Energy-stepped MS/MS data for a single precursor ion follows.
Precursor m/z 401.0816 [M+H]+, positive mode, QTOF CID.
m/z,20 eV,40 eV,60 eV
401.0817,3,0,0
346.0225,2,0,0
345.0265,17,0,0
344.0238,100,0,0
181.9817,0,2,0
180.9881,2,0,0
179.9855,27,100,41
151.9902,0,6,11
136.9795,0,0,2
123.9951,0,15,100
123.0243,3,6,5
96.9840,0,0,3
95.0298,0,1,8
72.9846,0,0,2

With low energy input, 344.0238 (C16H8ClFN3O3+) is the prominent product ion; with high energy input, 123.9951 (C6H3ClN+) is.
- Give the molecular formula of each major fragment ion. 344.0238 C16H8ClFN3O3+; 151.9902 C7H3ClNO+; 123.9951 C6H3ClN+
- Molecular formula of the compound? C19H14ClFN4O3
- Tentative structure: O=C(Nc1ccc(Cl)c(C(=O)NC2CC2)c1)c1noc(-c2cccc(F)c2)n1
- What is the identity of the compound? N-[4-chloro-3-(cyclopropylcarbamoyl)phenyl]-5-(3-fluorophenyl)-1,2,4-oxadiazole-3-carboxamide
